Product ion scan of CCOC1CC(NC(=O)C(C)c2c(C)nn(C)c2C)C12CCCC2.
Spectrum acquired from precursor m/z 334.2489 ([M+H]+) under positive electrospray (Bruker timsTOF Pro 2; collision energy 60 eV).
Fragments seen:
M/Z:
77.039; 79.054; 81.057; 82.065; 96.081; 122.084; 123.092; 137.108
intensity:
53; 124; 42; 177; 39; 48; 67; 1000
ann:
C6H5+; C6H7+; C5H7N+; C5H8N+; C6H10N+; C7H10N2+; C7H11N2+; C8H13N2+
